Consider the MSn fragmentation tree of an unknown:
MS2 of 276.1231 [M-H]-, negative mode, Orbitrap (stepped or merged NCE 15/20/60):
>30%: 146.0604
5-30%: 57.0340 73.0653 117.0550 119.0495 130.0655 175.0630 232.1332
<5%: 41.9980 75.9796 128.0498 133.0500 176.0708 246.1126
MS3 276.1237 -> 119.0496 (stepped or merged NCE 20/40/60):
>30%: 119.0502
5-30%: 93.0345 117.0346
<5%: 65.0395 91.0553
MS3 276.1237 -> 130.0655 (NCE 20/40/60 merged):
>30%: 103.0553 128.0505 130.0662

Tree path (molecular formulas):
C15H18NO4- -(C7H11NO3)-> C8H7O-
C15H18NO4- -(C6H10O4)-> C9H8N-
Q: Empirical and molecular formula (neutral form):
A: C15H19NO4
Q: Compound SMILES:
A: C(=O)(OC(C)(C)C)N1CCc2ccccc2C1C(=O)O
